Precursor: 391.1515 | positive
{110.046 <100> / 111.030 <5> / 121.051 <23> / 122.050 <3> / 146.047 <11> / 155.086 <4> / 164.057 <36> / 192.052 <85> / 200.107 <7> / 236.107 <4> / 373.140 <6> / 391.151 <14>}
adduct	[M+H]+
neutral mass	390.1440
candidate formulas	C20H18N6O3 (+0.5 ppm), C19H22F4O4 (-3.1 ppm), C13H26F3N4O2PS (-6.1 ppm), C15H16F2N10O (-8.8 ppm); 137 CHNOPSFCl formulas within 10 ppm
formula	C20H18N6O3
fragments	373.140 C20H17N6O2+, 236.107 C16H14NO+, 200.107 C13H14NO+, 192.052 C7H6N5O2+, 164.057 C6H6N5O+, 155.086 C12H11+, 146.047 C6H4N5+, 110.046 C3H4N5+
smiles	Cc1cccc(Oc2cccc(NC(=O)CCc3nc(-c4nnc[nH]4)no3)c2)c1
name	N-[3-(3-methylphenoxy)phenyl]-3-[3-(4H-1,2,4-triazol-3-yl)-1,2,4-oxadiazol-5-yl]propanamide
instrument	Bruker timsTOF Pro 2
collision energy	stepped 20/40/60 eV
ccs	203.4
